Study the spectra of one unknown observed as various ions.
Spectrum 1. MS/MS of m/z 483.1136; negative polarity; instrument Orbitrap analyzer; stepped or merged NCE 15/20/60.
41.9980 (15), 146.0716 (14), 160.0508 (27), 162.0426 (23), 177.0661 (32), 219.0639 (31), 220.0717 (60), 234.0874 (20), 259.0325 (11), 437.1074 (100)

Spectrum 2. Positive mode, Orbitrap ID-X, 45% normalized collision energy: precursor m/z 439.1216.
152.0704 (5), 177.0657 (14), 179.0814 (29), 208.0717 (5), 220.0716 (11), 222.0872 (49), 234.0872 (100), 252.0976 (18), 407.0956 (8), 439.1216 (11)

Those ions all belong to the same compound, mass 438.1154 from 483.1136 as [M+HCOO]-, 438.1143 from 439.1216 as [M+H]+.
FORMULA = C19H17F3N4O5
FRAGMENTS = from the [M+H]+ precursor, 407.0956 C18H14F3N4O4+; 234.0872 C11H12N3O3+; 222.0872 C10H12N3O3+; 220.0716 C10H10N3O3+; 152.0704 C8H10NO2+
SMILES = COc1c(C)cnc2c1c(=O)n(CC(=O)Nc1ccc(OC(F)(F)F)cc1)c(=O)n2C
